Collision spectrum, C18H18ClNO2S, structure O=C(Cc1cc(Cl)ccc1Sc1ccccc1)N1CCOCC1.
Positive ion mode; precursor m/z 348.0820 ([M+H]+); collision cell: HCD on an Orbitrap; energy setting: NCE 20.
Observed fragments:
88.0753 , 19 "C4H10NO+"
198.0495 , 6 "C13H10S+"
231.0030 , 9 "C13H8ClS+"
233.0186 , 100 "C13H10ClS+"
261.0134 , 68 "C14H10ClOS+"
348.0816 , 2 "C18H19ClNO2S+"
